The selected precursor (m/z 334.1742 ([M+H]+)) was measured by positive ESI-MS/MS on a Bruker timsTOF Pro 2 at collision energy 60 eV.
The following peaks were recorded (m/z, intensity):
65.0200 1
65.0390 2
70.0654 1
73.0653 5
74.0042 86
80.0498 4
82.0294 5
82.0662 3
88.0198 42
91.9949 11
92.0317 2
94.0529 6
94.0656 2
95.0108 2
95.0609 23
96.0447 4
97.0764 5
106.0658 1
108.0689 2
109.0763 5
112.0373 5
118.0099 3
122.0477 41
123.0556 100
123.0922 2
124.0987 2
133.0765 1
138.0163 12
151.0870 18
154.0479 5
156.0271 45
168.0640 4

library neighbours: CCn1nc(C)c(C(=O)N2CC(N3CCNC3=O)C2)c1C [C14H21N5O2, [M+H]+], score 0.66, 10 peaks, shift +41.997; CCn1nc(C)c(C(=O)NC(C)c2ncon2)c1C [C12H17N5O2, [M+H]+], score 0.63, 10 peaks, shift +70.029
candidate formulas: C15H22F3N3O2 (+1.5 ppm), C13H27F3NO3P (-3.4 ppm), C21H20FN3 (+8.4 ppm), C10H20F5N7 (-9.3 ppm); 34 CHNOPSFCl formulas within 10 ppm
formula: C15H22F3N3O2
smiles: CCn1nc(C)c(C(=O)N2CC(C(F)(F)F)OC(C)(C)C2)c1C
